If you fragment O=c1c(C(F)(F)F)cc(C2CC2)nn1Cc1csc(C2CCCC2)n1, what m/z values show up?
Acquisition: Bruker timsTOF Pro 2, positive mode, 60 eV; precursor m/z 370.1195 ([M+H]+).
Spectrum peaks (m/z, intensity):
**30-100%** 70.9962	96.0818	166.0694
**5-30%** 98.0069	125.0298 [C6H7NS+]	132.0812	133.0888
**0-5%** 69.0708 [C5H9+]	117.0576	122.0977	124.0221 [C6H6NS+]	138.0388	164.0536	165.0610 [C9H11NS+]
CCS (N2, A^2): 183.4
